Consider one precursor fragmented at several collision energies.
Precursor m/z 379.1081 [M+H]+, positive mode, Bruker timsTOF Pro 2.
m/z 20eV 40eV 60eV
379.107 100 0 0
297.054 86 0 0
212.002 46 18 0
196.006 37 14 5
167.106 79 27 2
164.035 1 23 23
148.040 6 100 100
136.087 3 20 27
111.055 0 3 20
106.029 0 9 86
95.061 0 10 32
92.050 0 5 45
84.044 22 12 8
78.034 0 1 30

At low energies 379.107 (C16H19N4O5S+) dominates the spectrum; 148.040 (C8H6NO2+) does so at high energies.
- State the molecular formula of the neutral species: C16H18N4O5S
- Tentative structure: Cn1cc(C2OCCC2NS(=O)(=O)c2ccc3c(c2)NC(=O)CO3)cn1
